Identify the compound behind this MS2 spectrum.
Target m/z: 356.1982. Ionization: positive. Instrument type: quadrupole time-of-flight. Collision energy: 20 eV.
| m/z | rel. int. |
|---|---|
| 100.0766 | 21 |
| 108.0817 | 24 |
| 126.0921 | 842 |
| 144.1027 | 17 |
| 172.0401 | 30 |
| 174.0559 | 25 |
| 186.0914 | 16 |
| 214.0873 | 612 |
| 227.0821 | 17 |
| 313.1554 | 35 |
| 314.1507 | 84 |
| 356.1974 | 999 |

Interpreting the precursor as [M+H]+ gives M = 356.1982 - 1.0073, i.e. 355.1909 Da.
Searched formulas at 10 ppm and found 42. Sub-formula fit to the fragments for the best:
C13H25N9OS +1.8 ppm, 100%
C20H25N3O3 +3.7 ppm, 100%
C15H26ClN7O +6.2 ppm, 99%
Candidate C20H25N3O3 preferred (+3.7 ppm, RDBE 10); candidates such as C13H25N9OS achieve the same coverage only with more heteroatom kinds.
Taking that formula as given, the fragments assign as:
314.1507 C17H20N3O3+, loss of propene (C3H6)
313.1554 C18H21N2O3+, loss of C2H5N
214.0873 C13H12NO2+, loss of C7H14N2O
126.0921 C7H12NO+, loss of C13H14N2O2
Fragments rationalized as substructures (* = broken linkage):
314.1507 *Oc1nc2ccccc2cc1C(=O)N1CC(N2CCC(O)C2)C1
214.0873 *C(=O)c1cc2ccccc2nc1OCCC
126.0921 *CC(C*)N1CCC(O)C1
What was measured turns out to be CCCOc1nc2ccccc2cc1C(=O)N1CC(N2CCC(O)C2)C1, i.e. C20H25N3O3.
